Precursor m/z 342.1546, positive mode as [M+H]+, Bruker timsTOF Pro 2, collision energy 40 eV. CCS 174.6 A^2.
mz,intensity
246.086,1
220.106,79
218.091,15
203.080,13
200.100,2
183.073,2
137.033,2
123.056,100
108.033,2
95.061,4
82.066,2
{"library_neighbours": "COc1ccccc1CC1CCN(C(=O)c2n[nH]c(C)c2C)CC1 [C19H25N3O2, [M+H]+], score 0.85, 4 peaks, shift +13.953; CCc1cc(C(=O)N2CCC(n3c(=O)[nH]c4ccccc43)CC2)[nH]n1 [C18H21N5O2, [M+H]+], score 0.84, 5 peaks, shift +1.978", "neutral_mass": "341.1463", "candidate_formulas": "C14H25F2NO4S (+0.3 ppm), C16H23NO7 (-0.4 ppm), C15H18F3N5O (+2.9 ppm), C11H25FN5O2PS (+6.6 ppm), C11H25Cl2N7O (-7.2 ppm); 42 CHNOPSFCl formulas within 10 ppm", "formula": "C15H18F3N5O", "precursor_ion": "C15H19F3N5O+", "smiles": "CCc1[nH]ncc1C(=O)N1CCC(c2ncc(C(F)(F)F)[nH]2)CC1"}
